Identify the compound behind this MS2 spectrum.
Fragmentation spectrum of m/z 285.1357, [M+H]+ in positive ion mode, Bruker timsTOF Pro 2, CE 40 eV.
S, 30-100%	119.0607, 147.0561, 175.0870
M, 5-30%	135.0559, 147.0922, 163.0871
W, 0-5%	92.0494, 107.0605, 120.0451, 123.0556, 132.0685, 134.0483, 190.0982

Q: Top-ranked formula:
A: C15H16N4O2
Q: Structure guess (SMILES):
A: CCn1c(=O)n(Cc2nc(C3CC3)no2)c2ccccc21
